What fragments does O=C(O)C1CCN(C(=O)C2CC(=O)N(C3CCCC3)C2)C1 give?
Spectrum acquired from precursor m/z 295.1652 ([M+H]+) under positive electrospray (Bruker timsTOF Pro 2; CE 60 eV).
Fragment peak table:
69.0699 <7%>
70.0652 <14%>
84.0448 <12%>
91.0548 <12%>
98.0603 <100%>
98.0976 <29%>
110.0605 <14%>
116.0718 <57%>
142.0505 <8%>
152.0712 <10%>
170.0812 <26%>
198.0761 <8%>
Collision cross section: 168.6
